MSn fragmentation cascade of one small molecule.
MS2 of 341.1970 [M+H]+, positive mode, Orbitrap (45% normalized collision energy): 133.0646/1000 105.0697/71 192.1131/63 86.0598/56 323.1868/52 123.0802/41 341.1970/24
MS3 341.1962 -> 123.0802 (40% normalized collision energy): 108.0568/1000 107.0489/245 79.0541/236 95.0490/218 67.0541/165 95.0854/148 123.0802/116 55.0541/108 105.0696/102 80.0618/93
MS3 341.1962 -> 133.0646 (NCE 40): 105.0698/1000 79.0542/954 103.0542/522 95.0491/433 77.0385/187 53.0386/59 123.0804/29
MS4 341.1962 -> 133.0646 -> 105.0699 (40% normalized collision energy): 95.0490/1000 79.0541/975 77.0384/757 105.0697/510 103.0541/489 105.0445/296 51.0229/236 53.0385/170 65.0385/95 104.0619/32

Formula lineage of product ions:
C19H25N4O2+ -(C10H16N4O)-> C9H9O+ -(CO)-> C8H9+
Question: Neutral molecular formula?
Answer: C19H24N4O2
Question: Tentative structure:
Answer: n1c(C)cc(N2CCOCC2)nc1CNC(=O)c1cc(C)ccc1C
